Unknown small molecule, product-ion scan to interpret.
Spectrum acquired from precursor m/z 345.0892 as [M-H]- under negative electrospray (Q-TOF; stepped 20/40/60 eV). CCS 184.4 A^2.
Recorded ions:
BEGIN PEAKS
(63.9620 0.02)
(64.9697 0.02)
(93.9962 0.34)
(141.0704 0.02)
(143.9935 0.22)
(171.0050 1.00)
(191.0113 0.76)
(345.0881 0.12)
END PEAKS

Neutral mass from [M-H]-: 345.0892 + 1.0073 = 346.0965 Da.
100 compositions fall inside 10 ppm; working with C15H17F3N2O2S (+0.6 ppm; RDBE 7).
My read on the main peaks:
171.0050 C3H5F2N2O2S-, loss of C12H11F
143.9935 C2H4F2NO2S-, loss of C13H12FN
93.9962 CH4NO2S-, loss of C14H12F3N
Formula C15H17F3N2O2S - structure CN(CCc1cccc2ccccc12)S(=O)(=O)NCC(F)(F)F.
